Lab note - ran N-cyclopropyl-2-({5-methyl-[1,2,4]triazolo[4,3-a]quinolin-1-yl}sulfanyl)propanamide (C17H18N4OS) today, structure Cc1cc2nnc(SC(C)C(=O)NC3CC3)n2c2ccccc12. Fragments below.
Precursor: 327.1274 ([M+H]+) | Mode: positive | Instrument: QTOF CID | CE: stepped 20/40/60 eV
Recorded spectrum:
BEGIN PEAKS
142.0532 6
142.0660 24
157.0770 12
158.0843 9
214.0445 12 <C11H8N3S+>
242.0756 36 <C13H12N3S+>
270.0713 100 <C14H12N3OS+>
327.1282 13 <C17H19N4OS+>
END PEAKS
